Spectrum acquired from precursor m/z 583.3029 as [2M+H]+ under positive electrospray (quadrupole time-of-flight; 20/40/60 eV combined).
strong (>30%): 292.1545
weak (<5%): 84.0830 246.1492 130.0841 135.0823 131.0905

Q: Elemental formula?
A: C16H21NO4
Q: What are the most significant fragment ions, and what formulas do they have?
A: 292.1545 C16H22NO4+; 246.1492 C15H20NO2+; 135.0823 C9H11O+
Q: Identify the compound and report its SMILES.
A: CCOc1ccc(CC(=O)N2CCC(C)(C(=O)O)C2)cc1
